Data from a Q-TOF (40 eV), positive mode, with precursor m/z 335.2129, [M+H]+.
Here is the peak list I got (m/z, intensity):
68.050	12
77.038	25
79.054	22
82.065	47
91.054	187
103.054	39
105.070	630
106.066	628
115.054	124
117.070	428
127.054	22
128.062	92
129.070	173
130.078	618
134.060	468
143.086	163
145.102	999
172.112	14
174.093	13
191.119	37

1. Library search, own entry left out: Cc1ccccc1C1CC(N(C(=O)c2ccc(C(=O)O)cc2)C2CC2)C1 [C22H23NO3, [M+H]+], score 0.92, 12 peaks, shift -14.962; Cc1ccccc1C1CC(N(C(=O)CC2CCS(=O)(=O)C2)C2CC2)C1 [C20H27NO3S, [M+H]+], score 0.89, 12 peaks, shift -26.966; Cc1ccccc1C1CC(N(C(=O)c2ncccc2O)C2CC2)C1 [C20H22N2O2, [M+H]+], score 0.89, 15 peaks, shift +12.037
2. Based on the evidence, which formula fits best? C22H26N2O
3. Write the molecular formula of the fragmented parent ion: C22H27N2O+
4. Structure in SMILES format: Cc1ccccc1C1CC(N(Cc2ccc(C(N)=O)cc2)C2CC2)C1
